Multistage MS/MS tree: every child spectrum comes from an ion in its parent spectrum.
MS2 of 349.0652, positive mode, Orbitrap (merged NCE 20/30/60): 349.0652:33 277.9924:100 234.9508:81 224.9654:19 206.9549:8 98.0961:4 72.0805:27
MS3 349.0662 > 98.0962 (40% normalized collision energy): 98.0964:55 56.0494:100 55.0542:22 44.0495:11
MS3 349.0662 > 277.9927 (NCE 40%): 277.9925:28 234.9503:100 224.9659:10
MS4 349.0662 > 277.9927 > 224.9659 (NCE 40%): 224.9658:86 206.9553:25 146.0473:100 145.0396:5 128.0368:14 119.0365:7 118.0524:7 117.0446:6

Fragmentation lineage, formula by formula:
C15H18BrN4O+ -(C9H6BrN3O)-> C6H12N+
C15H18BrN4O+ -(C4H9N)-> C11H9BrN3O+ -(C3H3N)-> C8H6BrN2O+
Adduct: [M+H]+
Formula: C15H17BrN4O
Smiles: O=C(NCCN1CCCC1)c1cc(Br)c2nccnc2c1
Name: 8-bromo-N-[2-(pyrrolidin-1-yl)ethyl]quinoxaline-6-carboxamide
